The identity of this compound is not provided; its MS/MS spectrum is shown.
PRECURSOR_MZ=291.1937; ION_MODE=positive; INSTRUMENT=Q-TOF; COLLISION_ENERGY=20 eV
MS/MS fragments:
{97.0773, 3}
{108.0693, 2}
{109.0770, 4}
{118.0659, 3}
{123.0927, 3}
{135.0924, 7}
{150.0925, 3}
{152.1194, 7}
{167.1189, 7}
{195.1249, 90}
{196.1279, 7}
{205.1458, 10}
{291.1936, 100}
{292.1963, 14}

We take [M+H]+, so the intact neutral weighs 291.1937 - 1.0073 = 290.1864 Da.
My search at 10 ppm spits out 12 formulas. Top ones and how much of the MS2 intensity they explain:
C14H22N6O +3.2 ppm, 87%
C14H30N2S2 +4.8 ppm, 62%
C9H22F4N6 +7.6 ppm, 57%
C13H26N2O5 +7.8 ppm, 69%
Preferred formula C14H22N6O -- +3.2 ppm, RDBE 7, strongest fragment support.
Going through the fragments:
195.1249 C9H15N4O+, loss of C5H8N2
152.1194 C8H14N3+, loss of C6H9N3O
135.0924 C8H11N2+, loss of C6H12N4O
123.0927 C7H11N2+, loss of C7H12N4O
109.0770 C6H9N2+, loss of C8H14N4O
Substructures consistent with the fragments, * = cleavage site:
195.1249 *CCN1CC(OC)C(c2c[nH]nn2)C1
123.0927 *CCn1nc(C)cc1C
109.0770 *Cn1nc(C)cc1C
The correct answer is 4-[(3S,4S)-1-[2-(3,5-dimethyl-1H-pyrazol-1-yl)ethyl]-4-methoxypyrrolidin-3-yl]-1H-1,2,3-triazole, C14H22N6O, SMILES COC1CN(CCn2nc(C)cc2C)CC1c1c[nH]nn1.
Configuration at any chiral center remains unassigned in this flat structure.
